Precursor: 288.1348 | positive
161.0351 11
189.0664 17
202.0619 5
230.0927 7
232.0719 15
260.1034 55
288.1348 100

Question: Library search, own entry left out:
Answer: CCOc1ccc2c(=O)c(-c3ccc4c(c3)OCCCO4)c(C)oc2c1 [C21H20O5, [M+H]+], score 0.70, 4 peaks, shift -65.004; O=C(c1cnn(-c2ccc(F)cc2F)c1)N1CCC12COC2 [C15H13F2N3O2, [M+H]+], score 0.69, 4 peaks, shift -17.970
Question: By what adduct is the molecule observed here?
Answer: [M+H]+
Question: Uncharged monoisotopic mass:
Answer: 287.1270
Question: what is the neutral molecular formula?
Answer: C15H17N3O3
Question: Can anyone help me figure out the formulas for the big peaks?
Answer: 260.1034 C13H14N3O3+; 232.0719 C11H10N3O3+; 230.0927 C12H12N3O2+; 202.0619 C10H8N3O2+; 189.0664 C10H9N2O2+; 161.0351 C8H5N2O2+
Question: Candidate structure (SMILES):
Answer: CCOc1nc2cc(C(=O)N3CCC34COC4)ccc2[nH]1
Question: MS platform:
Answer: Bruker timsTOF Pro 2
Question: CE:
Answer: 20 eV
Question: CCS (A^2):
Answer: 168.7
